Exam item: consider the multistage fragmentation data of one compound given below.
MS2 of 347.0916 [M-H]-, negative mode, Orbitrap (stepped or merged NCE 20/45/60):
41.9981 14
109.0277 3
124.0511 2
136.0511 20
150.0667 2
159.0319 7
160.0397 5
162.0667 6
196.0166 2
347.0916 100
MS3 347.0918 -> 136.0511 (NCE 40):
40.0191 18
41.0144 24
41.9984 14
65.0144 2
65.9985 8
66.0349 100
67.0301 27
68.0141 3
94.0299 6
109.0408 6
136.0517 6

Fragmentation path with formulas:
C16H16ClN4O3- -(C10H10ClNO2)-> C6H6N3O-
- Suggest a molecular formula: C16H17ClN4O3
- Give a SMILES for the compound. COc1cc(N2CCN(C(=O)c3cc(O)ccc3Cl)CC2)ncn1
